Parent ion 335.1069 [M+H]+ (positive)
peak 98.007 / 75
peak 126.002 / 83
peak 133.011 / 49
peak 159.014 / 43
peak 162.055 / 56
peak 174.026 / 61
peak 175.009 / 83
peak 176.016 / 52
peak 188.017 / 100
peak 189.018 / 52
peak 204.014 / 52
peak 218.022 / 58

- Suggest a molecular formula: C16H18N2O4S
- Annotate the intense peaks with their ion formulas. 162.055 C9H8NO2+, 126.002 C5H4NOS+, 98.007 C4H4NS+
- Annotated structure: COCc1ncsc1C(=O)N1CC(C)Oc2ccc(OC)cc21
- Instrument: Bruker timsTOF Pro 2
- Energy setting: 60 eV
- Collision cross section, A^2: 175.3
